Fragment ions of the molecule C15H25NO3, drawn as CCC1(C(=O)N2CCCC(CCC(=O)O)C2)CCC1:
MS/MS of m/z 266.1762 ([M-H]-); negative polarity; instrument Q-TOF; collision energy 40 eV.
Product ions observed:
82.065 (126), 107.050 (71), 109.066 (71), 126.092 (601), 194.155 (999), 222.186 (503), 238.143 (324), 266.177 (280)
